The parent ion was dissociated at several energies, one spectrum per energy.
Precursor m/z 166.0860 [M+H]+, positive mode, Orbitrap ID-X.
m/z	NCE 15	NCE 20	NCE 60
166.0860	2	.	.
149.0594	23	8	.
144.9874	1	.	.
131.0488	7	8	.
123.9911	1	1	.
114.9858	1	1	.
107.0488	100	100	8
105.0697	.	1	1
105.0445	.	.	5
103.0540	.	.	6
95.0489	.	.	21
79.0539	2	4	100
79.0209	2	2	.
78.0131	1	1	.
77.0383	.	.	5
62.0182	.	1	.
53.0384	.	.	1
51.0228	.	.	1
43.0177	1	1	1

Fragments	149.0594 C9H9O2+; 79.0539 C6H7+
Formula	C9H11NO2
Class	Carboxylic acids and derivatives
Smiles	NC(CC(=O)O)c1ccccc1
Name	(s)-3-amino-3-phenylpropionic acid
